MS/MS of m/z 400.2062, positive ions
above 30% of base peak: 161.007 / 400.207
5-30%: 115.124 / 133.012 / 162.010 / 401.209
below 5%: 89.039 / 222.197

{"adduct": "[M+H]+", "formula": "C22H29N3O2S", "fragments": "222.197 C13H24N3+, 161.007 C9H5OS+, 133.012 C8H5S+, 115.124 C6H15N2+", "smiles": "CCN1CCN(C(=O)CC2CCN(C(=O)c3csc4ccccc34)CC2)CC1", "instrument": "Bruker timsTOF Pro 2", "collision_energy": "20/40/60 eV combined", "ccs": "189.0"}
